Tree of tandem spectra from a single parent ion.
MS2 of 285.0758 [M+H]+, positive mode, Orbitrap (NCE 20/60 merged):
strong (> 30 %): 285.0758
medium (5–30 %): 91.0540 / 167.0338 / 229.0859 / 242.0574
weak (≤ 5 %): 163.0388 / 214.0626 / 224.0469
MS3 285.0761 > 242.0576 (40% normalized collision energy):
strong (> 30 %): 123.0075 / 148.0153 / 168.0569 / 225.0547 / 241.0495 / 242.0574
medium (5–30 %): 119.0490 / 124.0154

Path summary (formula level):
C16H13O5+ -(C2H3O)-> C14H10O4+
- What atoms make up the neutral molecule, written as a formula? C16H12O5
- Likely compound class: Phenylpropanoids and polyketides > Isoflavonoids
- Assigned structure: COc1cc(O)c2c(=O)c(-c3ccc(O)cc3)coc2c1
- Chemical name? Prunetin
- Isolated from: Pterocarpus angolensis, Trifolium pratense and 20 more
